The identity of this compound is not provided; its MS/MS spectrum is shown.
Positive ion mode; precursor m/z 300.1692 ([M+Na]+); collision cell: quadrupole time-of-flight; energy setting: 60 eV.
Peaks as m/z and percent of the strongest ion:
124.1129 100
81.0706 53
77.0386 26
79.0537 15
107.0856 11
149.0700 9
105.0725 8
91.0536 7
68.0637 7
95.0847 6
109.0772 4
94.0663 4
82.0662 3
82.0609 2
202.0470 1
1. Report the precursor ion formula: C15H23N3NaO2+
2. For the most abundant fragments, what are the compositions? 124.1129 C8H14N+; 107.0856 C8H11+; 95.0847 C7H11+; 91.0536 C7H7+; 81.0706 C6H9+; 79.0537 C6H7+; 77.0386 C6H5+; 68.0637 C5H8+
3. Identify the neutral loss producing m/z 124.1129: C7H9N2NaO2
4. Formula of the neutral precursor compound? C15H23N3O2
5. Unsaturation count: 6
6. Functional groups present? amide, pyrimidine
7. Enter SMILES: Cc1cc(C(=O)NCC2CCOC2C(C)C)nc(C)n1
